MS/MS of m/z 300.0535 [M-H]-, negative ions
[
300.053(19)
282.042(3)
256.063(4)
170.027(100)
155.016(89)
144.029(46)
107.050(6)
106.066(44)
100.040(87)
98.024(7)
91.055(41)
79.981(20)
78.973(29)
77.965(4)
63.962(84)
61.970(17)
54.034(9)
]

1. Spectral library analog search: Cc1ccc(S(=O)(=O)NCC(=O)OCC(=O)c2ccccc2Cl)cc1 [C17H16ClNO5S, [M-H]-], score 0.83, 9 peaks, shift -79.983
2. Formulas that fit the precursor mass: C13H16FNO2S2 (+0.4 ppm), C12H15NO6S (-4.1 ppm), C8H17ClN3O5P (+4.5 ppm); 26 CHNOPSFCl formulas within 5 ppm
3. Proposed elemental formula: C12H15NO6S
4. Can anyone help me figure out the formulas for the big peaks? 170.027 C7H8NO2S-, 155.016 C7H7O2S-, 100.040 C4H6NO2-
5. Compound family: Organic acids and derivatives > Carboxylic acids and derivatives > Amino acids, peptides, and analogues
6. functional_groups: carboxylic acid, sulfonamide, benzene ring
7. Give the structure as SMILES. Cc1ccc(S(=O)(=O)NC(CCC(=O)O)C(=O)O)cc1
8. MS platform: Orbitrap ID-X, MSn scans merged into one pseudo-MS2
9. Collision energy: merged NCE 20/30/40/60
